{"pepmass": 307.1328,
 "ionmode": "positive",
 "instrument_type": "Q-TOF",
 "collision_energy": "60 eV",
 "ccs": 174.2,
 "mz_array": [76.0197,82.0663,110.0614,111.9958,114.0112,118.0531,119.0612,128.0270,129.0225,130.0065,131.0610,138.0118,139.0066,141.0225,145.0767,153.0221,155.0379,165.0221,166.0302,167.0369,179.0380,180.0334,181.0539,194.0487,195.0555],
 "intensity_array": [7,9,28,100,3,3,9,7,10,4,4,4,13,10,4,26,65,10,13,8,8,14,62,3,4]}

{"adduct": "[M+H]+", "formula": "C15H19ClN4O", "smiles": "Cc1nc(CN2CCN(c3ccc(Cl)cn3)CC2)oc1C"}
